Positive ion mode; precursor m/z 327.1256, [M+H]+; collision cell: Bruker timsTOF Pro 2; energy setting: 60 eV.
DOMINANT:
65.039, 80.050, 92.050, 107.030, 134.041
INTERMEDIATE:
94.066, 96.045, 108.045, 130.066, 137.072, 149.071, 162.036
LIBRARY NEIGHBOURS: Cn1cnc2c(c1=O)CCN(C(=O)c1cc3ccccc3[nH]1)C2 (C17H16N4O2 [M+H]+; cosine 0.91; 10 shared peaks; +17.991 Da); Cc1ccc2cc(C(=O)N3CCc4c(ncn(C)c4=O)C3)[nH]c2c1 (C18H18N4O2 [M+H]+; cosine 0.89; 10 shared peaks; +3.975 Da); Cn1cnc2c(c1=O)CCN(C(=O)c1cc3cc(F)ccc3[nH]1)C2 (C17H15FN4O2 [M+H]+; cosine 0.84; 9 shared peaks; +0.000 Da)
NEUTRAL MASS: 326.1179
FORMULA: C17H15FN4O2
SMILES: Cn1cnc2c(c1=O)CCN(C(=O)c1cc3c(F)cccc3[nH]1)C2
NAME: 7-(4-fluoro-1H-indole-2-carbonyl)-3-methyl-3H,4H,5H,6H,7H,8H-pyrido[3,4-d]pyrimidin-4-one
